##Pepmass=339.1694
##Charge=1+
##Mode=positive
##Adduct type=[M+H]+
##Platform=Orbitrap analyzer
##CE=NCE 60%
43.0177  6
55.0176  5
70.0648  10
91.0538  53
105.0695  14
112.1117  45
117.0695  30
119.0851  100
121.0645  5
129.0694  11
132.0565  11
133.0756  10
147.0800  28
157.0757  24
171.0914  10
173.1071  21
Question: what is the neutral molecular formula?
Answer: C20H22N2O3
Question: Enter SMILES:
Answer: CC(=O)OC(COc1cccc(C)c1)Cn1c(C)nc2ccccc21
